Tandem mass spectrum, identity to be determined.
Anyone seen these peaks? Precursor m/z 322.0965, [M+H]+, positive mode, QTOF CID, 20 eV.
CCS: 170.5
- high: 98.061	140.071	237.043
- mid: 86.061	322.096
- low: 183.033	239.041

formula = C15H16ClN3O3
smiles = COc1c(Cl)cccc1-c1noc(CCN2CCCC2=O)n1
